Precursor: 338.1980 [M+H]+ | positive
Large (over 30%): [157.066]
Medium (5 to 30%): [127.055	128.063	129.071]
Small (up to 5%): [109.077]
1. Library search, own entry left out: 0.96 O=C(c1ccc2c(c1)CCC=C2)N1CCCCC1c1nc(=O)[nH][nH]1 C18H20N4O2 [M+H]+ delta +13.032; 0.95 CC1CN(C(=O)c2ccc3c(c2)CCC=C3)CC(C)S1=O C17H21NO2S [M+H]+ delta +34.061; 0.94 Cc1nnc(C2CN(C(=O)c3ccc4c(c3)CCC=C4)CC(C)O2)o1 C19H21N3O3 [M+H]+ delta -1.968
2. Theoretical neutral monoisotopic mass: 337.1903
3. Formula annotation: C19H23N5O
4. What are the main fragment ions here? 157.066 C11H9O+; 129.071 C10H9+; 128.063 C10H8+; 127.055 C10H7+
5. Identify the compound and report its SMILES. CN(C)C1CN(C(=O)c2ccc3c(c2)CCC=C3)CC1n1ccnn1
6. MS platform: Bruker timsTOF Pro 2
7. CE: 40 eV
8. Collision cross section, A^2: 186.2
